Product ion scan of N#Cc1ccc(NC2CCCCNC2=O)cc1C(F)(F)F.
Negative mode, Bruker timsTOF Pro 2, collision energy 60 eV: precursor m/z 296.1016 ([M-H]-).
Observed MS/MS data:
strong (>30%): 185.0334 170.0219 150.0154 130.0097
medium (5-30%): 184.0395 157.0196 138.0153 132.0259 112.0186 110.0031 100.0180
weak (<5%): 145.0214
Collision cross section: 187.1
